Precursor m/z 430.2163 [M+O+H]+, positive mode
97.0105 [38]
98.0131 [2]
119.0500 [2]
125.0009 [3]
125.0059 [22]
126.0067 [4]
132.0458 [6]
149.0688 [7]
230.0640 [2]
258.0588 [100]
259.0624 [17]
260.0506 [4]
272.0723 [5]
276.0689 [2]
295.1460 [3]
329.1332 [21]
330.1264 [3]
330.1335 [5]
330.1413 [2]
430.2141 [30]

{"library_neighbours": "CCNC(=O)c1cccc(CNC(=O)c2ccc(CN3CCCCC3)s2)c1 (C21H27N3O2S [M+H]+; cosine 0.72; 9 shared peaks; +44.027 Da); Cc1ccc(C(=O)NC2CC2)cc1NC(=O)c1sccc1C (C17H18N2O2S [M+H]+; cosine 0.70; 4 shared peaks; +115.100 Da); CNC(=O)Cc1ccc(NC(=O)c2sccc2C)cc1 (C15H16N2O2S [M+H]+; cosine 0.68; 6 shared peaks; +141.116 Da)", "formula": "C23H31N3O2S", "fragments": "258.0588 C14H12NO2S+, 125.0059 C6H5OS+, 97.0105 C5H5S+", "smiles": "C1CCCN(Cc2ccc(C(=O)NCc3cccc(C(=O)NC(C)CC)c3)s2)C1", "instrument": "Bruker timsTOF Pro 2", "collision_energy": "stepped 20/40/60 eV", "ccs": "200.9"}
